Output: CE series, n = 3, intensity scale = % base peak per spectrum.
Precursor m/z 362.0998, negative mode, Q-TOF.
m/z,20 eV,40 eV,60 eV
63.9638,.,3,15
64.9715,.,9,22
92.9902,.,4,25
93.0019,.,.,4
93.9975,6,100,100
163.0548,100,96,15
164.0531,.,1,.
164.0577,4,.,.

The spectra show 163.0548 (C5H11N2O2S-) as the strongest signal at low energy, with 93.9975 (CH4NO2S-) taking its place at high energy.
{"adduct": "[M-H]-", "fragments": "163.0548 C5H11N2O2S-, 93.9975 CH4NO2S-, 64.9715 HO2S-, 63.9638 O2S-", "formula": "C14H19F2N3O4S", "smiles": "CNS(=O)(=O)C1CCN(C(=O)NCc2ccc(OC(F)F)cc2)C1"}
